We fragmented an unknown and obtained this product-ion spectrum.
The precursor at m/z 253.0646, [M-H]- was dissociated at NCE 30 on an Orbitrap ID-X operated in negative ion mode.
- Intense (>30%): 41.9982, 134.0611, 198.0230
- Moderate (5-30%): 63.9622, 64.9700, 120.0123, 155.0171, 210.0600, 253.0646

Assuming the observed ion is [M-H]-, M is 253.0646 + 1.0073 = 254.0719 Da.
Neutral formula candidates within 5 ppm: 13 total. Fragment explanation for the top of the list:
C6H15ClN6OS +0.9 ppm, 77%
C11H14N2O3S -2.5 ppm, 100%
C9H8F2N6O -3.5 ppm, 88%
m/z 63.9622 cannot arise from C9H8F2N6O, but from C11H14N2O3S it is readily O2S-.
Best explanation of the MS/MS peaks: C11H14N2O3S (-2.5 ppm, RDBE 6).
MS2 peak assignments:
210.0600 C10H12NO2S-, loss of isocyanic acid (CHNO)
198.0230 C8H8NO3S-, loss of C3H5N
155.0171 C7H7O2S-, loss of C4H6N2O
134.0611 C8H8NO-, loss of C3H5NO2S
120.0123 C3H6NO2S-, loss of C8H7NO
64.9700 HO2S-, loss of C11H12N2O
63.9622 O2S-, loss of C11H13N2O
41.9982 CNO-, loss of C10H13NO2S; cyanate
Substructures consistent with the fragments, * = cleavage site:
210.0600 *c1cc(S(=O)(=O)NC2CC2)ccc1C
198.0230 *S(=O)(=O)c1ccc(C)c(C(N)=O)c1
155.0171 *c1cc(S(*)(=O)=O)ccc1C
134.0611 *c1ccc(C)c(C(N)=O)c1
What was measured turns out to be Cc1ccc(S(=O)(=O)NC2CC2)cc1C(N)=O, i.e. C11H14N2O3S.
